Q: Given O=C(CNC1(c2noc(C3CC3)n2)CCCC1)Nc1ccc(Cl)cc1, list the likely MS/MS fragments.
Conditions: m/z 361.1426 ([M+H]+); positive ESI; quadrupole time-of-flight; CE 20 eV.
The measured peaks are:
96.081	6
177.103	5
185.049	6
206.129	3
251.095	100
361.143	3
CCS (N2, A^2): 187.4
